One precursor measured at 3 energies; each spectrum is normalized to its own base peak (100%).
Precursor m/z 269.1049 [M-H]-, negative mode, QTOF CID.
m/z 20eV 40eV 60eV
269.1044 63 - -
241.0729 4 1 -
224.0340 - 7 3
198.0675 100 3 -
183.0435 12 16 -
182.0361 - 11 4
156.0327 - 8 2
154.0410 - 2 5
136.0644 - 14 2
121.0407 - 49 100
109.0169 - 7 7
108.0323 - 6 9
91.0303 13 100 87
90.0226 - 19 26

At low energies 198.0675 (C11H8N3O-) dominates the spectrum; 121.0407 (C6H5N2O-) does so at high energies.
Assign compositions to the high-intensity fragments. 198.0675 C11H8N3O-; 136.0644 C7H8N2O-; 121.0407 C6H5N2O-; 91.0303 C5H3N2-; 90.0226 C5H2N2-. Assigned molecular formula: C14H14N4O2. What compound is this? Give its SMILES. CCN(C(=O)c1cc(C#N)c[nH]1)c1ccc(OC)nc1.
